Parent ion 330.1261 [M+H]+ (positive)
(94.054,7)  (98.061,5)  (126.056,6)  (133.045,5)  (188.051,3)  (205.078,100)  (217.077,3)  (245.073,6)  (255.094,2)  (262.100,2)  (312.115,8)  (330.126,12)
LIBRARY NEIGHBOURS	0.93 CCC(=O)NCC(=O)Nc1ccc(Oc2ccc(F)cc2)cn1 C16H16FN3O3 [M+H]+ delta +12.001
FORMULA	C17H16FN3O3
GROUPS	amide; benzene ring; pyridine; aryl fluoride
SMILES	O=C(CNC(=O)C1CC1)Nc1ccc(Oc2ccc(F)cc2)cn1
INSTRUMENT	Bruker timsTOF Pro 2
COLLISION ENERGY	20/40/60 eV combined
CCS	259.8
